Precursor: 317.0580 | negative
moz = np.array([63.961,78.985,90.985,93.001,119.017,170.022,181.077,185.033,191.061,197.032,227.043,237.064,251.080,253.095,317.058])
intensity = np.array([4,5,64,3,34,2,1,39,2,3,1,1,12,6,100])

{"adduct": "[M-H]-", "formula": "C13H13F3N2O2S", "fragments": "253.095 C13H12F3N2-; 251.080 C13H10F3N2-; 185.033 C8H4F3N2-; 119.017 C4H7O2S-; 90.985 C2H3O2S-", "smiles": "N#Cc1ccc(C(F)(F)F)c(NCC2CCCS2(=O)=O)c1", "instrument": "Bruker timsTOF Pro 2", "collision_energy": "20/40/60 eV combined", "ccs": "171.3"}
